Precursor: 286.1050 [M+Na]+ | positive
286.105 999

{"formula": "C14H17NO4", "instrument": "Orbitrap ID-X", "collision_energy": "NCE 20/30/60 merged"}
